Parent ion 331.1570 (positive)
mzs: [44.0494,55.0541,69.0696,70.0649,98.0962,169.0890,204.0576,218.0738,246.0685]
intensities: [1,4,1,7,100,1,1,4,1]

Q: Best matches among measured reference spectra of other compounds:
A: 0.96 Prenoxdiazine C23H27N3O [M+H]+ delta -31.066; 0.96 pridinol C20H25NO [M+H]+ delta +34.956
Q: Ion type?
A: [M+H]+
Q: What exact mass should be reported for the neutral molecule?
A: 330.1499
Q: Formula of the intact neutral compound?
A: C19H23ClN2O
Q: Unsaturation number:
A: 9
Q: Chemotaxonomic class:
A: Organoheterocyclic compounds > Pyrroles > Substituted pyrroles
Q: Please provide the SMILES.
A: C1CCCCN1CC(=O)c1cc(C)n(-c2ccc(Cl)cc2)c1C
Q: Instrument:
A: Orbitrap ID-X
Q: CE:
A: NCE 60
